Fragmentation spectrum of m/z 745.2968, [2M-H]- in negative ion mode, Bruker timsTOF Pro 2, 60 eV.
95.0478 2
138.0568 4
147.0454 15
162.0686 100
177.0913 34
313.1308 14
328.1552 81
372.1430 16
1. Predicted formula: C20H23NO6
2. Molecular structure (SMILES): COc1cc2c(cc1OC)C(CC(=O)O)N(C(=O)c1cc(C)oc1C)CC2
3. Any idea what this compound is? 2-[2-(2,5-dimethylfuran-3-carbonyl)-6,7-dimethoxy-1,2,3,4-tetrahydroisoquinolin-1-yl]acetic acid
